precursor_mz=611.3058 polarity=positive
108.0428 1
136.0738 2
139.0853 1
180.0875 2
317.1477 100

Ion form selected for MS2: [2M+Na]+. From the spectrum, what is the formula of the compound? C15H22N2O4. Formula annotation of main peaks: 317.1477 C15H22N2NaO4+. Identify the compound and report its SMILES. CCOc1ccccc1OCC(=O)NCC(C)(C)C(N)=O. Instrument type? Bruker timsTOF Pro 2. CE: stepped 20/40/60 eV. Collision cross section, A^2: 249.2.
